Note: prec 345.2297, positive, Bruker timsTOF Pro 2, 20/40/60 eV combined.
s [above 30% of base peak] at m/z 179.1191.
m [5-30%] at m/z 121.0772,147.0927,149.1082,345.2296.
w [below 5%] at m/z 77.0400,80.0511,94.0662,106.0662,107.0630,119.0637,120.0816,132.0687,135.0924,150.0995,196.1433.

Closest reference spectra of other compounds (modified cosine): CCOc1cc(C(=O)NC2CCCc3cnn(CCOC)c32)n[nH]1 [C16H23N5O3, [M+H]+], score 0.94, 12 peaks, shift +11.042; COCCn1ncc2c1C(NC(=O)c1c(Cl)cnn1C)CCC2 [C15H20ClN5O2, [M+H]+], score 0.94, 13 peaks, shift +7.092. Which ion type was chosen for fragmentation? [M+H]+. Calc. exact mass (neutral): 344.2212. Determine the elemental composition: C19H28N4O2. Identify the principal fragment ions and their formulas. 179.1191 C10H15N2O+, 149.1082 C9H13N2+, 147.0927 C9H11N2+. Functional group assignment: amide, methoxy, pyrazole. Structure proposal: COCCn1ncc2c1C(NC(=O)c1cc(CC(C)C)c[nH]1)CCC2.
